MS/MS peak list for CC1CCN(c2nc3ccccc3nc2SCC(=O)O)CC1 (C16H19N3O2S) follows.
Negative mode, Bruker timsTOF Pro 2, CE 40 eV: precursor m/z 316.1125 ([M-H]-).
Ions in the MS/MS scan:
102.0349,15;117.0465,9;129.0462,36 "C8H5N2-";131.0616,3 "C8H7N2-";133.0407,5;143.0627,7;158.0733,3 "C9H8N3-";168.0561,16 "C10H6N3-";174.0256,22 "C9H6N2S-";181.0654,4;214.1354,13 "C13H16N3-";224.1200,8 "C14H14N3-";226.1356,4 "C14H16N3-";238.1352,11;242.1293,100;258.1077,10 "C14H16N3S-";272.1215,20 "C15H18N3S-"
